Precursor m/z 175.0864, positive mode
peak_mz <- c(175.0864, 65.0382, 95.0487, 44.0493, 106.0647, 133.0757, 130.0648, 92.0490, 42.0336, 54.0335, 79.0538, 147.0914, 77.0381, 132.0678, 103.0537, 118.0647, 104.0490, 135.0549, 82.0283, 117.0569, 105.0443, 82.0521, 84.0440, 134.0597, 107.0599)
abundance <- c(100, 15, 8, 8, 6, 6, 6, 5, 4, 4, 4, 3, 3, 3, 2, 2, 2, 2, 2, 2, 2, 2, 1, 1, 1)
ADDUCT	[M+H]+
FORMULA	C10H10N2O
PRECURSOR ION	C10H11N2O+
FRAGMENTS	133.0757 C8H9N2+; 130.0648 C9H8N+; 106.0647 C7H8N+; 92.0490 C6H6N+; 44.0493 C2H6N+
DIAGNOSTIC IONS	77.0381 = phenyl
CLASS	Azolines / Pyrazolines
NAME	edaravone
SMILES	c1cccc(N2N=C(C)CC2=O)c1
INSTRUMENT	Orbitrap ID-X
COLLISION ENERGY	merged NCE 20/45/60
